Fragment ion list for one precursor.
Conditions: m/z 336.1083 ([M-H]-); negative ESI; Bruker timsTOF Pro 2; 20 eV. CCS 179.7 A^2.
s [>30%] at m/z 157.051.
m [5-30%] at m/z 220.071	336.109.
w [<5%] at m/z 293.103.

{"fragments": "220.071 C8H9F3N3O-; 157.051 C8H5N4-", "formula": "C15H14F3N5O", "groups": "tertiary amine, pyridine, pyrrolidine, trifluoromethyl", "smiles": "FC(F)(F)CN1CCC(c2nc(-c3nccc4[nH]ccc34)no2)C1"}
